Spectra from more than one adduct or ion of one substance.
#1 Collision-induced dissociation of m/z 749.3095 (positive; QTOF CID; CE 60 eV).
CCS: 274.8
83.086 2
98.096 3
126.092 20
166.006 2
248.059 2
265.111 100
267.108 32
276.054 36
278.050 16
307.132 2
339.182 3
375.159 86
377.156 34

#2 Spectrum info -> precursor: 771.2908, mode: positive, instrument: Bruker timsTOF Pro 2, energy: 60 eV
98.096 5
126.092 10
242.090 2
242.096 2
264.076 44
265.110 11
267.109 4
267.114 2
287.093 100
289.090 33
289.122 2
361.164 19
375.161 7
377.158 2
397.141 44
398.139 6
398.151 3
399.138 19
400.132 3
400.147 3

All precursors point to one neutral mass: 374.1511 from 749.3095 as [2M+H]+; 374.1508 from 771.2908 as [2M+Na]+.
1. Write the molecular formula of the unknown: C19H23ClN4O2
2. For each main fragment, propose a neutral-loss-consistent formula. from the [2M+Na]+ precursor, 265.110 C14H18ClN2O+; 126.092 C7H12NO+; 98.096 C6H12N+
3. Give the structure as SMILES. CC1CCCCN1C(=O)c1ccc(NCc2noc(C3CC3)n2)cc1Cl
4. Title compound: 3-chloro-N-[(5-cyclopropyl-1,2,4-oxadiazol-3-yl)methyl]-4-(2-methylpiperidine-1-carbonyl)aniline
